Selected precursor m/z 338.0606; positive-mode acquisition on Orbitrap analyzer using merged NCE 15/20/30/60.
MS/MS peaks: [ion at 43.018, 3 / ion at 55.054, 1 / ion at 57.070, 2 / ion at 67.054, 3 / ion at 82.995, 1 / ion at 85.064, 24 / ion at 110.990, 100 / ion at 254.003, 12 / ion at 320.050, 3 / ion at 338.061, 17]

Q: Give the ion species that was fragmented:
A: [M+H]+
Q: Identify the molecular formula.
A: C16H16ClNO3S
Q: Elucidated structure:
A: O=C(Nc1cc(Cl)ccc1OCC1CCCO1)c1cccs1
